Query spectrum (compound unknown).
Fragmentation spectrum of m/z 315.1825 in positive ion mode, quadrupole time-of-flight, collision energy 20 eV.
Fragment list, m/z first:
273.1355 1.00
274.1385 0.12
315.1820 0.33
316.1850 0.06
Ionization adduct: [M+H]+
Enter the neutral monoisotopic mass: 314.1743
Major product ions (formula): 273.1355 C14H17N4O2+
What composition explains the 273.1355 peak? C14H17N4O2+
What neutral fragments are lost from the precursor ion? C3H6 (propene) to 273.1355
Proposed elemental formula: C17H22N4O2
Groups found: amide; pyridine; piperidine; imidazole
Compound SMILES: c1c[nH]c(C2CCN(C(=O)c3cccc(OC(C)C)n3)CC2)n1
Identify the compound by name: 2-[4-(1H-imidazol-2-yl)piperidine-1-carbonyl]-6-(propan-2-yloxy)pyridine
